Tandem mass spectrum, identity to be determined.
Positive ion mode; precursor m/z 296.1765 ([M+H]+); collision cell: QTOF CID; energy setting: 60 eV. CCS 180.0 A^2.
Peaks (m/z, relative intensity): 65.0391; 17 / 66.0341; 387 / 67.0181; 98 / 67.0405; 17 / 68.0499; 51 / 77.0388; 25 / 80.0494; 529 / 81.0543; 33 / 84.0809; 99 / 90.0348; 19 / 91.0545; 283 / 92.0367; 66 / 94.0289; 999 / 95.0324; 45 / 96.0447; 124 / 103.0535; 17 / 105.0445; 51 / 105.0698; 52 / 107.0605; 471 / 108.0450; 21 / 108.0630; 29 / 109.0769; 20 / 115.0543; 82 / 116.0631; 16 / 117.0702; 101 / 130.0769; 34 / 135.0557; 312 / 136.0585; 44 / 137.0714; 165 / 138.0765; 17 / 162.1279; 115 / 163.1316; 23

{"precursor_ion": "C18H22N3O+", "diagnostic_ions": "91.0545 = benzyl/tropylium; 84.0809 = tetrahydropyridinium (piperidine type)", "formula": "C18H21N3O", "rdbe": "10", "groups": "amide; benzene ring; piperidine; pyrimidine", "smiles": "Cc1ncc(C(=O)N2CCC(c3ccccc3)CC2)c(C)n1"}
